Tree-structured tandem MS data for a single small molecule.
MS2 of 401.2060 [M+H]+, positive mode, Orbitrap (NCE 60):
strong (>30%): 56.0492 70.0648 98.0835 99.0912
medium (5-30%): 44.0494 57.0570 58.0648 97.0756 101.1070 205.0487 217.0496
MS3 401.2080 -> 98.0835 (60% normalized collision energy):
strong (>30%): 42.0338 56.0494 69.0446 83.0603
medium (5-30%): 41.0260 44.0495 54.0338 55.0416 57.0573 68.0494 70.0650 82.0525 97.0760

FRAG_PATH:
C22H29N2O5+ -(C17H19O5)-> C5H10N2+
1. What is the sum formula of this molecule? C22H28N2O5
2. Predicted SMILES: Cc1cc(=O)oc2c3c(cc(OCC(=O)N4CCN(C)CC4)c12)OC(C)(C)CC3
3. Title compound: 4,8,8-trimethyl-5-[2-(4-methyl-1-piperazinyl)-2-oxoethoxy]-9,10-dihydro-2H,8H-pyrano[2,3-f]chromen-2-one
